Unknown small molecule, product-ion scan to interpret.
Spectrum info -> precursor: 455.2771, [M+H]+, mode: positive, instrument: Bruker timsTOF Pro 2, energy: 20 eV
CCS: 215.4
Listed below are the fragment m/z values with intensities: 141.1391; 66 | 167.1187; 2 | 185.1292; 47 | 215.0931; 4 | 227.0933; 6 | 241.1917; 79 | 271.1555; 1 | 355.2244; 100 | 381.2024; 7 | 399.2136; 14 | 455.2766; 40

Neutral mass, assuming [M+H]+: 455.2771 - 1.0073 = 454.2698 Da.
Only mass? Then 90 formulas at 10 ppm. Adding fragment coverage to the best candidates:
C24H34N6O3 +1.3 ppm, 100%
C20H39FN2O8 +1.7 ppm, 98%
C24H42N2O2S2 +2.3 ppm, 100%
C18H35N10O2P +3.6 ppm, 98%
Fragment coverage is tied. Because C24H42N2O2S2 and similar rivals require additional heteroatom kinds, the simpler C24H34N6O3 is chosen (+1.3 ppm; RDBE 11).
Given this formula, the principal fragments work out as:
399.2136 C20H27N6O3+, loss of butene (C4H8)
381.2024 C20H25N6O2+, loss of C4H10O
355.2244 C19H27N6O+, loss of a Boc group, as isobutene + CO2 (C5H8O2)
241.1917 C13H25N2O2+, loss of C11H10N4O
227.0933 C12H11N4O+, loss of C12H24N2O2
185.1292 C9H17N2O2+, loss of C15H18N4O
141.1391 C8H17N2+, loss of C16H18N4O3
Annotation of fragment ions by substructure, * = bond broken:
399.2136 *OC(=O)NC(C)C1CCCCN1Cc1nnc2n(C)c(=O)c3cc(C)ccc3n12
381.2024 *C(=O)NC(C)C1CCCCN1Cc1nnc2n(C)c(=O)c3cc(C)ccc3n12
355.2244 *NC(C)C1CCCCN1Cc1nnc2n(C)c(=O)c3cc(C)ccc3n12
241.1917 *CN1CCCCC1C(C)NC(=O)OC(C)(C)C
Taken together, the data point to c12ccc(C)cc1c(=O)n(C)c1nnc(CN3CCCCC3C(C)NC(=O)OC(C)(C)C)n21 (C24H34N6O3).
